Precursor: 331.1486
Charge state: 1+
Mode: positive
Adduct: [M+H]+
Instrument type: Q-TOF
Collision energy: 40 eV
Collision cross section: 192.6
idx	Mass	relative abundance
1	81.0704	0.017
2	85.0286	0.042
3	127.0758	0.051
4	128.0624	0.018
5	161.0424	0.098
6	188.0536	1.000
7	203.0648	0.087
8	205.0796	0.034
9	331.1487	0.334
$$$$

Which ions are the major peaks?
205.0796 C11H13N2S+, 203.0648 C11H11N2S+, 188.0536 C11H10NS+, 127.0758 C7H11O2+, 85.0286 C4H5O2+
Which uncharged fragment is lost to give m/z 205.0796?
C7H10O2
Anyone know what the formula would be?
C18H22N2O2S
What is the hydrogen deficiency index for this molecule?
9
Groups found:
amide, benzene ring, thiazole
Report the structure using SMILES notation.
Cc1ncsc1-c1ccc(CNC(=O)CCC2CCCO2)cc1
What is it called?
N-{[4-(4-methyl-1,3-thiazol-5-yl)phenyl]methyl}-3-(oxolan-2-yl)propanamide
